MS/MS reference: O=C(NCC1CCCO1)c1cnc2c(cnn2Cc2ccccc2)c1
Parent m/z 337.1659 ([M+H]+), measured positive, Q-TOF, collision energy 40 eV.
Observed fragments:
337.1664,"3" [C19H21N4O2+]  259.1197,"6" [C13H15N4O2+]  238.0983,"9" [C14H12N3O+]  236.0827,"100" [C14H10N3O+]  208.0872,"3" [C13H10N3+]  160.0510,"3" [C8H6N3O+]  91.0546,"89" [C7H7+]
